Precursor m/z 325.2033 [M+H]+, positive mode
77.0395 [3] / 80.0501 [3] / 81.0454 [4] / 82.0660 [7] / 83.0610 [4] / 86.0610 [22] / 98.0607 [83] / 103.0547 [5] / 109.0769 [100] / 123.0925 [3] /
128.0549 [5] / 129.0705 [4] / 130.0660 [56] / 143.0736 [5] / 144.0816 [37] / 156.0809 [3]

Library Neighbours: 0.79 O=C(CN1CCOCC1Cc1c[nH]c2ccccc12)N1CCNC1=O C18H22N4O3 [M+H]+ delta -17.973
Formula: C19H24N4O
Fragments: 144.0816 C10H10N+; 130.0660 C9H8N+; 109.0769 C6H9N2+; 98.0607 C5H8NO+; 86.0610 C4H8NO+
Name: 3-({4-[2-(1-methyl-1H-pyrazol-5-yl)ethyl]morpholin-3-yl}methyl)-1H-indole
Smiles: Cn1nccc1CCN1CCOCC1Cc1c[nH]c2ccccc12
Instrument: Bruker timsTOF Pro 2
Collision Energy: 60 eV
Ccs: 170.2
